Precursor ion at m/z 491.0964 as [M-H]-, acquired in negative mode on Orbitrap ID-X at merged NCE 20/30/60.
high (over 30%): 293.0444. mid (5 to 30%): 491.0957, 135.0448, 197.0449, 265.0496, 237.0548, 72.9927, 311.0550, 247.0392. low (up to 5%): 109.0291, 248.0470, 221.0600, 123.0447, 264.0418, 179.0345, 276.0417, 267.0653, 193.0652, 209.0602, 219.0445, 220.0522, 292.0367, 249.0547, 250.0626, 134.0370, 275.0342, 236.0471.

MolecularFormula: C26H20O10. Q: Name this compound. Salvianolic acid C. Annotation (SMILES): O=C(C=Cc1ccc(O)c2oc(-c3ccc(O)c(O)c3)cc12)OC(Cc1ccc(O)c(O)c1)C(=O)O.
